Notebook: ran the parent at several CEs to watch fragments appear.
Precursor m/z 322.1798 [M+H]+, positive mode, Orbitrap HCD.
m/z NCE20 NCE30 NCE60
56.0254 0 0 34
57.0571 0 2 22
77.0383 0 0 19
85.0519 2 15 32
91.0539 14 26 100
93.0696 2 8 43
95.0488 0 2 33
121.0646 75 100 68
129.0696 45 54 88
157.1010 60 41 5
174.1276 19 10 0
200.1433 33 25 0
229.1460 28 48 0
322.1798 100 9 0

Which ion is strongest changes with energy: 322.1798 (C21H24NO2+) at the low end, 91.0539 (C7H7+) at the high end.
Fragments	229.1460 C15H19NO+, 200.1433 C14H18N+, 174.1276 C12H16N+, 157.1010 C12H13+, 129.0696 C10H9+, 121.0646 C8H9O+, 95.0488 C6H7O+, 93.0696 C7H9+
Formula	C21H23NO2
Smiles	c1cccc(OC(C)C(=O)N2CC3(CC(c4ccccc4)C3)C2)c1
